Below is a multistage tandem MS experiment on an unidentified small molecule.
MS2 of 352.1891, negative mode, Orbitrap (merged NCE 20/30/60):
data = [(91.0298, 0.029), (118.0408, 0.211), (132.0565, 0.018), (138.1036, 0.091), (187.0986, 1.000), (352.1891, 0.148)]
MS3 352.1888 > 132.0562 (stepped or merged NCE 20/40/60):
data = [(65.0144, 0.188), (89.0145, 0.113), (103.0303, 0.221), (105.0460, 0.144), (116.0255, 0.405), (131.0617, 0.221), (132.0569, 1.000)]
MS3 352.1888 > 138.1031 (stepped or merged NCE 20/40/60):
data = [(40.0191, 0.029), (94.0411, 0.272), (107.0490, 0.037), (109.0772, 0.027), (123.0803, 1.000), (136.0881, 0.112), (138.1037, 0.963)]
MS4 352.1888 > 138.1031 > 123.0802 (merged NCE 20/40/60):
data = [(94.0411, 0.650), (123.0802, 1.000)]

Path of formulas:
C18H22N7O- -(C11H16N4O)-> C7H6N3-
C18H22N7O- -(C11H10N4O)-> C7H12N3- -(CH3)-> C6H9N3-
Question: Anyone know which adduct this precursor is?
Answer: [M-H]-
Question: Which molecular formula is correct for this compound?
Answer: C18H23N7O
Question: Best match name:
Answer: 4-(5-cyanopyridin-2-yl)-N-(1-methyl-3-propyl-1H-pyrazol-5-yl)piperazine-1-carboxamide
Question: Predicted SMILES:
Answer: CCCc1cc(NC(=O)N2CCN(c3ccc(C#N)cn3)CC2)n(C)n1
